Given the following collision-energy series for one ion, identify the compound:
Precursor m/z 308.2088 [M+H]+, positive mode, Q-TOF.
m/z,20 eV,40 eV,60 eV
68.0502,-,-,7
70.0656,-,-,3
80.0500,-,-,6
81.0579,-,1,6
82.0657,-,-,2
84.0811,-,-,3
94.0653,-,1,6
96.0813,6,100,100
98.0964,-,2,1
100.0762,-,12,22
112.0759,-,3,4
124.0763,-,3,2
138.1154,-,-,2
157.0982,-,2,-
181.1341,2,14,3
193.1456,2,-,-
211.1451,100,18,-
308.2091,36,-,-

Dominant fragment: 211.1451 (C11H19N2O2+) at low energy, 96.0813 (C6H10N+) at high energy.
- What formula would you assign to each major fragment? 211.1451 C11H19N2O2+, 181.1341 C10H17N2O+, 100.0762 C5H10NO+, 96.0813 C6H10N+
- MolecularFormula: C15H25N5O2
- What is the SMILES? Cc1nc(C)n(C2CCCN(CC(=O)N3CCOCC3)C2)n1
